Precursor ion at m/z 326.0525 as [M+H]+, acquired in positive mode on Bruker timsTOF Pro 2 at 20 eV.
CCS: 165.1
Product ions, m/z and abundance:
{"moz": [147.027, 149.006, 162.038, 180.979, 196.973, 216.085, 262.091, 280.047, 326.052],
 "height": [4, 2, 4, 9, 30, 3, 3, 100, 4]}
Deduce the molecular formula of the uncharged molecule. C14H15NO4S2. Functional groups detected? carboxylic acid, sulfonamide, benzene ring, thiophene. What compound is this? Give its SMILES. CC1(C)CN(S(=O)(=O)c2csc3ccccc23)C1C(=O)O.
